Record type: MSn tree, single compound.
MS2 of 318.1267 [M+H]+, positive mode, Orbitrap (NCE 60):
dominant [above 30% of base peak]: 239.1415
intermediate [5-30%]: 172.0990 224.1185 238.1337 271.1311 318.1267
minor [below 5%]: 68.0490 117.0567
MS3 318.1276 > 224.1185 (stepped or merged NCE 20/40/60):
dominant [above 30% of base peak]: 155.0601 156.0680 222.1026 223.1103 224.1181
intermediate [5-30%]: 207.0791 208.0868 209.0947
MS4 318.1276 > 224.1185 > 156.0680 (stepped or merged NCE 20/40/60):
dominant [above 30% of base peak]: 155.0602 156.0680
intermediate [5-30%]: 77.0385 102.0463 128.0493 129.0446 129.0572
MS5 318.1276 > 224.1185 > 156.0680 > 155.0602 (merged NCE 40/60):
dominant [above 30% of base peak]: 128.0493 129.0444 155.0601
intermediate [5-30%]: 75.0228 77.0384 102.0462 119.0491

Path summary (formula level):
C16H20N3O2S+ -(C2H6O2S)-> C14H14N3+
formula: C16H19N3O2S
smiles: CCc1cc(Nc2ccc(S(C)(=O)=O)cc2)nc(C2CC2)n1
